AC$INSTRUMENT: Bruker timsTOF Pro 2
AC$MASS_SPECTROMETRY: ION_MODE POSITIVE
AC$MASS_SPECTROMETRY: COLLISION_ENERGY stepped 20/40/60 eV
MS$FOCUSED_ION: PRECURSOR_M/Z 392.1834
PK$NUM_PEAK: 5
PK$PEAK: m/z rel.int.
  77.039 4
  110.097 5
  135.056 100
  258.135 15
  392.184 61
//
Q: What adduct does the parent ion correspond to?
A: [M+H]+
Q: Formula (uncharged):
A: C20H21N7O2
Q: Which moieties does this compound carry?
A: amide; pyrrolidine; pyrazole
Q: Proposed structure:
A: n1oc(C23CCCC2CN(C(=O)c2n[nH]c4c2CCC4)C3)nc1-c1cnccn1
